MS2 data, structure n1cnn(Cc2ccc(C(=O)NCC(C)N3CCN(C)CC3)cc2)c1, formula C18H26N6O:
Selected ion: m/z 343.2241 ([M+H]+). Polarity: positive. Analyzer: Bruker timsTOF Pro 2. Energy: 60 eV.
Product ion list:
INTENSE (over 30%): [186.0671 158.0720 131.0621 105.0352 104.0506 89.0390]
MODERATE (5 to 30%): [174.0922 157.0642 146.0974 141.0456 119.0862 118.0421 116.0504 91.0546 77.0391]
